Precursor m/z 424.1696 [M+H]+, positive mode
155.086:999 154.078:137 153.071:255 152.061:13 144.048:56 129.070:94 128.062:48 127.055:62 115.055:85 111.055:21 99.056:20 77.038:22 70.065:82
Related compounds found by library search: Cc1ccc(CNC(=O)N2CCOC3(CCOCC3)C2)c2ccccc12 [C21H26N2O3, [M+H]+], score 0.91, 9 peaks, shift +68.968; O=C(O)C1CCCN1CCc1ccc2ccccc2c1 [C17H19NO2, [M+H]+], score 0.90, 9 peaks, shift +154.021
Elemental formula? C23H25N3O3S
Annotate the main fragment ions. 155.086 C12H11+; 154.078 C12H10+; 153.071 C12H9+
Peaks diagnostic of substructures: 77.038 = phenyl
Detected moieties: amide; thioether; benzene ring
Elucidated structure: N(C(=O)CSCC(=O)N(C1CC1)C(C)c1cccc2ccccc12)c1cc(C)on1
Instrument: Bruker timsTOF Pro 2
Which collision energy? 60 eV
CCS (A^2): 195.1
